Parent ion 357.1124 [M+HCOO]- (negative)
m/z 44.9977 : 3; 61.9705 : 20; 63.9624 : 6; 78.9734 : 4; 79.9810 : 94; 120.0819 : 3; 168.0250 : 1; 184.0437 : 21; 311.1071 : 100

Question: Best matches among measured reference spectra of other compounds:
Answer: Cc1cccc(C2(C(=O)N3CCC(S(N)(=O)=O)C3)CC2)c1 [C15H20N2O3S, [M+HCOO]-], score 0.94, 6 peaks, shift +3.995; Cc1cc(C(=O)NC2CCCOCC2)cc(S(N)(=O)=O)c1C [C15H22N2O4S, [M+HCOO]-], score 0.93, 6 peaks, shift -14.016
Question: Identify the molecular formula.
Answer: C14H20N2O4S
Question: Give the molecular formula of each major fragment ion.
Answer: 311.1071 C14H19N2O4S-, 184.0437 C8H10NO2S-, 79.9810 H2NO2S-, 78.9734 HNO2S-, 63.9624 O2S-, 61.9705 NOS-
Question: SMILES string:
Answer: C1CCC(CNC(=O)c2cc(S(N)(=O)=O)cc(C)c2C)O1
Question: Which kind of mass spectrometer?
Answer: Orbitrap ID-X, MSn scans merged into one pseudo-MS2
Question: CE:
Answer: NCE 15/20/40/60 merged
